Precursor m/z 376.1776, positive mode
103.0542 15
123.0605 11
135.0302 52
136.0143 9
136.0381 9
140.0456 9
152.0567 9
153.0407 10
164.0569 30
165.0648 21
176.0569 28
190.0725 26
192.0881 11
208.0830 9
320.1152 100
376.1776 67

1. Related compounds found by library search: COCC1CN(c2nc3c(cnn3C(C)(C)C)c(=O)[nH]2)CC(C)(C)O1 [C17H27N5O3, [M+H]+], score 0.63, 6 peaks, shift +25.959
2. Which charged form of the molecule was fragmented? [M+H]+
3. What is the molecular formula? C18H22FN5O3
4. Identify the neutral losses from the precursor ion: C4H8 (butene) to 320.1152
5. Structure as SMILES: n1cc2c(=O)[nH]c(NCC(O)COc3ccc(F)cc3)nc2n1C(C)(C)C
6. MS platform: Orbitrap ID-X
7. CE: stepped or merged NCE 15/20/30/60
